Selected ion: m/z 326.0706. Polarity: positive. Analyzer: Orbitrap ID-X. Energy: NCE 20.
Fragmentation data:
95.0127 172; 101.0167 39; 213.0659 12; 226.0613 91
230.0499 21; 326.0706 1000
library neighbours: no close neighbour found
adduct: [M+H]+
formula: C15H11N5O2S
smiles: Cc1nnc2sc(-c3ccc(NC(=O)c4ccco4)cc3)nn12
